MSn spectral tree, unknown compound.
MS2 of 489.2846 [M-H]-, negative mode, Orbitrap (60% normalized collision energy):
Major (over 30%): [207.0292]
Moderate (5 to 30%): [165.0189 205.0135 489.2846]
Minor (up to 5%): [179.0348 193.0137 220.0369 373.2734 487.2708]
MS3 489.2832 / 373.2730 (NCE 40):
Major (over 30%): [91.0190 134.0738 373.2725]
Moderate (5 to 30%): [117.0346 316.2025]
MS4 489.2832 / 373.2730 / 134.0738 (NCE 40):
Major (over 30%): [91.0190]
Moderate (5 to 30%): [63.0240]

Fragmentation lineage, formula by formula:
C28H41O7-, minus C4H4O4 gives C24H37O3-
- Formula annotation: C28H42O7
- Which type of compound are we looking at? Sesquiterpenoids
- Annotated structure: CC(C)CC(c1c(O)c(C=O)c(O)c(C=O)c1O)C1CCC(C)(O)C2CC(C(C)(C)O)CCC12C
- Structure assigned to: Macrocarpal J
